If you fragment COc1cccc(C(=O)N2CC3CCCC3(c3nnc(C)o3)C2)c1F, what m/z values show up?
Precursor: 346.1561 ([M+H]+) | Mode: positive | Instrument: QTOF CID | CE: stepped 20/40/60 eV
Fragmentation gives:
peak_list = [(77.0396,5),(95.0299,10,"C6H4F+"),(110.0169,10),(125.0404,14,"C7H6FO+"),(153.0358,100,"C8H6FO2+"),(346.1571,70,"C18H21FN3O3+")]
CCS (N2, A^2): 178.1
